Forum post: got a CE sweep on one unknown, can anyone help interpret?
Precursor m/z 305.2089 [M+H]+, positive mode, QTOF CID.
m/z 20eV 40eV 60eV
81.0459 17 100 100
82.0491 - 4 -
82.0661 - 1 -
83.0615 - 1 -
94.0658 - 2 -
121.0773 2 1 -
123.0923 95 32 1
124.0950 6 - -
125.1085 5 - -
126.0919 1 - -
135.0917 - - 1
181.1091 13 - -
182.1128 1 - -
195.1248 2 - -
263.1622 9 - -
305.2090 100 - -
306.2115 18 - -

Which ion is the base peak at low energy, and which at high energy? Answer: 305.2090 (C15H25N6O+) and 81.0459 (C4H5N2+), respectively.
Deduce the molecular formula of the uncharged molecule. C15H24N6O. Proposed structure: COC1CN(Cc2ccnn2C(C)C)CC1c1cn(C)nn1.
